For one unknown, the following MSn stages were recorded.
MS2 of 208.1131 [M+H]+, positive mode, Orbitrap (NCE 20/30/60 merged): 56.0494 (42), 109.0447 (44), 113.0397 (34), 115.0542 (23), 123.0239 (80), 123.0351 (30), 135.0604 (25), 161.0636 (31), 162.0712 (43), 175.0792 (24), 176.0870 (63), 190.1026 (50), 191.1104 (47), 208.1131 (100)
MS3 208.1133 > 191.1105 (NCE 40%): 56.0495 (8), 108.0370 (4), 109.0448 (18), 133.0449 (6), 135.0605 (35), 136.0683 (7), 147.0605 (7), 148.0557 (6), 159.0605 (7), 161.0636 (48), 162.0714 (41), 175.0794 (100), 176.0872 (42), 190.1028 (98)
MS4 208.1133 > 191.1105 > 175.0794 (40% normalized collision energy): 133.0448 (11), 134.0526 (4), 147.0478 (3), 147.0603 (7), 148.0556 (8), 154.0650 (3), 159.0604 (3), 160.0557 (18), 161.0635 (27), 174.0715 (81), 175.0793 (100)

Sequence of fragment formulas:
C12H15FNO+ -(HO)-> C12H14FN+ -(CH4)-> C11H10FN+
{"formula": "C12H14FNO", "smiles": "CCC(=NO)C(C)=Cc1ccc(F)cc1"}
